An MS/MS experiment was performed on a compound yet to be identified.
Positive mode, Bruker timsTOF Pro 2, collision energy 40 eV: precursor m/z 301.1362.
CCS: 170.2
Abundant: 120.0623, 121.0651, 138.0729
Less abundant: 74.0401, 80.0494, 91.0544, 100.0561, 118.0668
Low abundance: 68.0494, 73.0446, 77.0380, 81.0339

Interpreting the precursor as [M+H]+ gives M = 301.1362 - 1.0073, i.e. 300.1289 Da.
Candidates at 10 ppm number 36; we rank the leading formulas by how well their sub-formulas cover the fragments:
C14H18F2N2O3 +1.2 ppm, 100%
C14H21FN2O2S -6.2 ppm, 100%
C12H15F3N6 -7.0 ppm, 100%
C7H18F2N8OS -1.0 ppm, 94%
C7H15F3N8O2 +6.4 ppm, 94%
Coverage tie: C14H18F2N2O3 and C12H15F3N6. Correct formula C14H18F2N2O3, mass error +1.2 ppm, RDBE 6.
Explaining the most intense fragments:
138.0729 C5H10F2NO+, loss of C9H9NO2
121.0651 C8H9O+, loss of C6H10F2N2O2
120.0623 C5H8F2N+, loss of C9H11NO3
100.0561 C5H7FN+, loss of C9H12FNO3
91.0544 C7H7+, loss of C7H12F2N2O3; benzyl/tropylium
Bond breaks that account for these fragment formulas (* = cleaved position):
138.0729 *N1CC(F)(F)CC1CO
121.0651 *Cc1cccc(OC)c1
120.0623 *CC1CC(F)(F)CN1*
91.0544 *Cc1cccc(*)c1
Identification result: 4,4-difluoro-2-(hydroxymethyl)-N-[(3-methoxyphenyl)methyl]pyrrolidine-1-carboxamide (C14H18F2N2O3) with SMILES COc1cccc(CNC(=O)N2CC(F)(F)CC2CO)c1.
